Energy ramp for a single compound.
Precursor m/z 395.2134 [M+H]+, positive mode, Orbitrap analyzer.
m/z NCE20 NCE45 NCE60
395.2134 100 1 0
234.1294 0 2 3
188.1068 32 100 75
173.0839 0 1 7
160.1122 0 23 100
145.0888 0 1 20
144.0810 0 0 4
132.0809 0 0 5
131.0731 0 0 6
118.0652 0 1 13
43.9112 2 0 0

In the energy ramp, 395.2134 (C24H28FN2O2+) starts as the base peak and 160.1122 (C11H14N+) ends as it.
fragments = 188.1068 C12H14NO+; 160.1122 C11H14N+; 145.0888 C10H11N+; 118.0652 C8H8N+
formula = C24H27FN2O2
smiles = c1ccc2c(c1)N(CCN1CCC(C(=O)c3ccc(F)cc3)CC1)C(=O)C2(C)C
